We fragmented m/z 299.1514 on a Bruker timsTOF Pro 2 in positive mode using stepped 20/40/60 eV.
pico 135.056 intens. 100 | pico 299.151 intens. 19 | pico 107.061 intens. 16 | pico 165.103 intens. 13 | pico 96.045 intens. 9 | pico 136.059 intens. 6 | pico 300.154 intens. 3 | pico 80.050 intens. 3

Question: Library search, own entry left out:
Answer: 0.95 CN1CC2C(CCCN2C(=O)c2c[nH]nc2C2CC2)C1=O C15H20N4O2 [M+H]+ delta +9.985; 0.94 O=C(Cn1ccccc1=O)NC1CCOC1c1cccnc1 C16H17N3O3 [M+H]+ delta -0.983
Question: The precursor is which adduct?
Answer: [M+H]+
Question: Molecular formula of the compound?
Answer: C16H18N4O2
Question: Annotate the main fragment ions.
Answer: 165.103 C9H13N2O+; 135.056 C7H7N2O+; 107.061 C6H7N2+
Question: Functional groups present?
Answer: urea, pyridine, pyrrolidine
Question: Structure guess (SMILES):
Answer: Cc1ccncc1NC(=O)N1CCC(Oc2cccnc2)C1
